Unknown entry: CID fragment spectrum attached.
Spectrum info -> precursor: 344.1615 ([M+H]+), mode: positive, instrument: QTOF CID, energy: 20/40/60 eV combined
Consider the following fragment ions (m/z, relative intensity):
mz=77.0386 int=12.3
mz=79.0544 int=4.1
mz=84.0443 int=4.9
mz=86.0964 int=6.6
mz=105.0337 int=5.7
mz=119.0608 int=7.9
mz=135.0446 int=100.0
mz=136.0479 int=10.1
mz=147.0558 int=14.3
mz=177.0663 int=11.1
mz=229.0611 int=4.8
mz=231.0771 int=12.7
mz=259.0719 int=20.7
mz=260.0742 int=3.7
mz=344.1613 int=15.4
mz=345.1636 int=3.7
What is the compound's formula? C18H21N3O4. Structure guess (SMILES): CC(C)CN1CC(c2nc(Cc3ccc4c(c3)OCO4)no2)CC1=O.
